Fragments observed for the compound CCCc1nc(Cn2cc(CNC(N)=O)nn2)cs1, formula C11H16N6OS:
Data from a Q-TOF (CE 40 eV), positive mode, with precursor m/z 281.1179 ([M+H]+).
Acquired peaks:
Product m/z | Relative
163.033 | 10
140.053 | 100
138.038 | 6
137.018 | 6
125.030 | 10
124.022 | 11
97.040 | 9
70.996 | 22
CCS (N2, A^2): 167.3
